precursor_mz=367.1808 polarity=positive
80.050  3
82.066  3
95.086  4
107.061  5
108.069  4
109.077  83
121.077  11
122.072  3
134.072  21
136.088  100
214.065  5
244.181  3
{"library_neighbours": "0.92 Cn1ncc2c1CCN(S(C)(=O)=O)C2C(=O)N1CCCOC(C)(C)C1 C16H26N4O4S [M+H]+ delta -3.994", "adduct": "[M+H]+", "formula": "C17H26N4O3S", "fragments": "136.088 C7H10N3+; 134.072 C7H8N3+; 121.077 C7H9N2+; 109.077 C6H9N2+; 107.061 C6H7N2+", "smiles": "Cn1ncc2c1CCN(S(C)(=O)=O)C2C(=O)N1CCCC2(CC1)CC2", "instrument": "Bruker timsTOF Pro 2", "collision_energy": "60 eV", "ccs": "188.0"}
